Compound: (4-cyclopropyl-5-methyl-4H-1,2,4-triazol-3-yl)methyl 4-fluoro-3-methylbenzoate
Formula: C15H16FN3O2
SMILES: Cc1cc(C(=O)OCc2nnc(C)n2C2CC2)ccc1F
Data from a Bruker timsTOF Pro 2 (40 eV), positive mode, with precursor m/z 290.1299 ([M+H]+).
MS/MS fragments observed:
68.0501	13
78.0343	9
82.0660	4
83.0294	4
96.0566	3
109.0453	44	C7H6F+
136.0876	100
137.0403	89	C8H6FO+
